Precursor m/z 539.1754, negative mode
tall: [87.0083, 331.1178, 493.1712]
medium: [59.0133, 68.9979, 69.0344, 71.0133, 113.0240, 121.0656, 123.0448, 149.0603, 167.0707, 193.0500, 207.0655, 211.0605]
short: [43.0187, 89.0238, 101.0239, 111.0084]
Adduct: [M+HCOO]-
Candidate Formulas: C16H33F2N4O7PS (-0.7 ppm), C20H38Cl2FO6P (+1.0 ppm), C24H30O11 (-3.3 ppm), C27H33Cl2FO3 (-3.8 ppm), C19H33ClFN6O2PS (-4.8 ppm); 182 CHNOPSFCl formulas within 5 ppm
Formula: C24H30O11
Fragments: 493.1712 C24H29O11-, 331.1178 C18H19O6-, 207.0655 C11H11O4-, 193.0500 C10H9O4-, 167.0707 C9H11O3-, 149.0603 C9H9O2-, 123.0448 C7H7O2-, 87.0083 C3H3O3-
Diagnostic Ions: 59.0133 = acetate or sugar cross-ring ion
Rdbe: 10
Class: Lipids and lipid-like molecules / Prenol lipids
Smiles: CC1C(=O)CC2C(C(=O)OCCc3ccc(O)cc3)=COC(OC3OC(CO)C(O)C(O)C3O)C12
Name: Syringopicroside
Instrument: Orbitrap ID-X, MSn scans merged into one pseudo-MS2
Collision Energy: merged NCE 15/20/40/60
